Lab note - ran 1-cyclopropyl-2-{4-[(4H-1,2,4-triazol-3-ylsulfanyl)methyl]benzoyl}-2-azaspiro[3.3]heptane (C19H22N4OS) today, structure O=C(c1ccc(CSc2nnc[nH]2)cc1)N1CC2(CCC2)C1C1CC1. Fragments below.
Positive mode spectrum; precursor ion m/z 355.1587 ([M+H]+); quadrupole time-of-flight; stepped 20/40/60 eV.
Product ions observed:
"Mass","Int.","Annotation"
"77.039","12","C6H5+"
"79.055","15","C6H7+"
"90.047","20","C7H6+"
"91.054","9","C7H7+"
"93.070","19","C7H9+"
"106.066","10","C7H8N+"
"118.042","24",""
"121.011","17","C7H5S+"
"121.102","20","C9H13+"
"134.060","9","C8H8NO+"
"149.006","52","C8H5OS+"
"218.039","100","C10H8N3OS+"
CCS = 193.6
